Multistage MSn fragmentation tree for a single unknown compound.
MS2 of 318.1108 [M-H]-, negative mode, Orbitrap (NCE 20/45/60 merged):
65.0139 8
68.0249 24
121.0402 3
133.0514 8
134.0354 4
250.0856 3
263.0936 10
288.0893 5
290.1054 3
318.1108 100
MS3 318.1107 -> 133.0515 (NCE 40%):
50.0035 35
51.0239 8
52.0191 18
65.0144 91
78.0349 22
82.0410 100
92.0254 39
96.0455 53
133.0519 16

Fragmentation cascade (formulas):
C16H12N7O- -(C10H7N3O)-> C6H5N4-
FORMULA	C16H13N7O
SMILES	O=C(Nc1ccnc2ccnn12)c1ccc(Cn2cncn2)cc1
